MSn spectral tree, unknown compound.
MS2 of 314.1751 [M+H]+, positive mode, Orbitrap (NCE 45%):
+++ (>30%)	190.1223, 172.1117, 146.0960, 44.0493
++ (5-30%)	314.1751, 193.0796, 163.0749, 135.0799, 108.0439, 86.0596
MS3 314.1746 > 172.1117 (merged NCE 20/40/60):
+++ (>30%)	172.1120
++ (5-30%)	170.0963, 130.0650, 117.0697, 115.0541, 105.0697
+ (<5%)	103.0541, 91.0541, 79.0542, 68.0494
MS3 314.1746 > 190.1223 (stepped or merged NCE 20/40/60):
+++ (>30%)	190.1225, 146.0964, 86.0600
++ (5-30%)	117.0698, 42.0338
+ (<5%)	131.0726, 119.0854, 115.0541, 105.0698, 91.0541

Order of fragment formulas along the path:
C19H24NO3+ -(C7H10O3)-> C12H14N+
C19H24NO3+ -(C7H8O2)-> C12H16NO+
{"formula": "C19H23NO3", "smiles": "C1CCCC(c2ccc(OCC(=O)NCc3ccco3)cc2)C1"}
